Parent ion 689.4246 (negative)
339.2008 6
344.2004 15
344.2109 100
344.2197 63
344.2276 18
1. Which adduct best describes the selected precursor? [2M-H]-
2. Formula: C18H27N5O2
3. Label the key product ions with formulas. 344.2109 C18H26N5O2-
4. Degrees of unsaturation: 8
5. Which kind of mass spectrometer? Bruker timsTOF Pro 2
6. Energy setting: 20 eV
7. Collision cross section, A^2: 261.4
